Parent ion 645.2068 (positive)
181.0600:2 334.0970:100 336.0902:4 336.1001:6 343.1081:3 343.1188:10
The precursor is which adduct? [2M+Na]+
Write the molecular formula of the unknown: C17H17N3OS
Formula, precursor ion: C34H34N6NaO2S2+
Compound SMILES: c1csc2nc(CNC(=O)C3(c4ccccc4)CCC3)cn12
Instrument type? Bruker timsTOF Pro 2
Collision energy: 40 eV
CCS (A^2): 248.8
